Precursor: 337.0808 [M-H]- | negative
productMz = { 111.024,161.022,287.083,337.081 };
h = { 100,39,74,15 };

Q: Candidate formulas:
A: C10H21ClF2N2O4S (+0.6 ppm), C16H13F3N2O3 (+0.7 ppm), C13H17ClF6O (+2.6 ppm); 101 CHNOPSFCl formulas within 10 ppm
Q: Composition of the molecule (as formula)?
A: C16H13F3N2O3
Q: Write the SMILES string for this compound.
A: O=C(Nc1cnc2c(c1)COCC2)c1c(F)cccc1OC(F)F
Q: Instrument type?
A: Bruker timsTOF Pro 2
Q: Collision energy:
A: 20 eV
Q: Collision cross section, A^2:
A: 186.2
